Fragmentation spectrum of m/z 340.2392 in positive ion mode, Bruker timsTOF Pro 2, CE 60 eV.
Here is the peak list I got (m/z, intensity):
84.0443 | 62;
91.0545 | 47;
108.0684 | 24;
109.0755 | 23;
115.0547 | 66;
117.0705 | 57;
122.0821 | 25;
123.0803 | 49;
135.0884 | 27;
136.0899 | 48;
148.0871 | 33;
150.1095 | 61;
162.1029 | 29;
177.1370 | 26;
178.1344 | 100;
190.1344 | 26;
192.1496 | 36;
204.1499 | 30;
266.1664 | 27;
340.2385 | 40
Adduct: [M+H]+
Fragments: 178.1344 C10H16N3+; 115.0547 C9H7+; 84.0443 C4H6NO+
Formula: C21H29N3O
Rdbe: 9
Smiles: c1(C)cc(N2CCC(c3ccccc3)C(CO)C2)nc(CCCC)n1
